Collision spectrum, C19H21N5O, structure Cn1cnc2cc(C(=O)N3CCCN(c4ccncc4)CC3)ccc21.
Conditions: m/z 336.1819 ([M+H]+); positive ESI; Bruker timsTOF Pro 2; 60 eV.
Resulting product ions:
- ABUNDANT: 131.061 [C8H7N2+], 159.056 [C9H7N2O+]
- LESS ABUNDANT: 116.038 [C7H4N2+], 159.068, 104.050 [C7H6N+], 90.035 [C6H4N+]
- LOW ABUNDANCE: 107.061 [C6H7N2+]
CCS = 177.2
